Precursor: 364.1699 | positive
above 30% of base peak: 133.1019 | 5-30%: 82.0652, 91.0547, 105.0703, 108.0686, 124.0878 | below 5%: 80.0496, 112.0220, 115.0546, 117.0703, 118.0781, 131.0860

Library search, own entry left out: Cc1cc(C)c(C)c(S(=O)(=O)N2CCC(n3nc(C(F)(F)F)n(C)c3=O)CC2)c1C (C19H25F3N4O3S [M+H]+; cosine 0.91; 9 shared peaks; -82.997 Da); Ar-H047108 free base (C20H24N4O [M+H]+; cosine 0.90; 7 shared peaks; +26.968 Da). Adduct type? [M+H]+. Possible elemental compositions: C18H25N3O3S (+2.6 ppm), C17H28Cl2FN3 (-5.0 ppm), C19H26NO4P (+7.4 ppm), C18H28ClF2NS (+7.5 ppm); 63 CHNOPSFCl formulas within 10 ppm. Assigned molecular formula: C18H25N3O3S. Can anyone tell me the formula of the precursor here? C18H26N3O3S+. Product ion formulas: 133.1019 C10H13+, 124.0878 C6H10N3+, 118.0781 C9H10+, 108.0686 C6H8N2+, 82.0652 C5H8N+. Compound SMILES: Cc1nc(C2CCN(S(=O)(=O)c3c(C)c(C)cc(C)c3C)CC2)no1. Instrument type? Bruker timsTOF Pro 2. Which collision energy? 40 eV. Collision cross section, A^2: 181.0.
